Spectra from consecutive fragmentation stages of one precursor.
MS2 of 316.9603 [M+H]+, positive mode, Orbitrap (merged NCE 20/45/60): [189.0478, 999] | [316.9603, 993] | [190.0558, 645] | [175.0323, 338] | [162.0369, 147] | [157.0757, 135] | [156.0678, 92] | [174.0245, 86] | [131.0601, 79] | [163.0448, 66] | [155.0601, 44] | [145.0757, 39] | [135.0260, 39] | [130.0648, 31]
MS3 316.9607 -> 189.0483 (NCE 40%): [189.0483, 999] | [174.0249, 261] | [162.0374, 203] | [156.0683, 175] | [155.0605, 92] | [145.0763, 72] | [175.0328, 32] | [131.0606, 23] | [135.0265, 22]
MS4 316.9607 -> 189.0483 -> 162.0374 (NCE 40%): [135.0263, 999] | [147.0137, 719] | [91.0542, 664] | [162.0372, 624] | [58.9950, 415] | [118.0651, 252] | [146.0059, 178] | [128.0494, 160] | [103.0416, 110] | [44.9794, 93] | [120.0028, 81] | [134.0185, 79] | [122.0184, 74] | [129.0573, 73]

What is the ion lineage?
C10H10IN2S+ -(HI)-> C10H9N2S+ -(CHN)-> C9H8NS+
formula: C10H9IN2S
smiles: Cc1sc(C)c(-c2ccncn2)c1I
name: 4-(4-iodo-2,5-dimethyl-3-thienyl)pyrimidine
